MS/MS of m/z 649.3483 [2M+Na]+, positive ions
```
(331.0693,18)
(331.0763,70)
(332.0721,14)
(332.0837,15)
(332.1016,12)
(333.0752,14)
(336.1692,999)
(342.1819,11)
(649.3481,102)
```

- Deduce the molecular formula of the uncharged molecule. C18H23N3O2
- Top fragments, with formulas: 336.1692 C18H23N3NaO2+
- How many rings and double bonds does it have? 9
- Which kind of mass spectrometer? Bruker timsTOF Pro 2
- Energy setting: 20 eV
- Collision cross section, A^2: 244.2
